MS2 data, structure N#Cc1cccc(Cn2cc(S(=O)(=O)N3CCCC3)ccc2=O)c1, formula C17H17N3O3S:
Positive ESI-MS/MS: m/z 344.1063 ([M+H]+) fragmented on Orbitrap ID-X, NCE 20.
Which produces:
strong (>30%): 116.049 [C8H6N+] 344.105 [C17H18N3O3S+]
medium (5-30%): 70.065 [C4H8N+] 134.027 [C4H8NO2S+] 185.107 186.115 227.049 [C9H11N2O3S+]
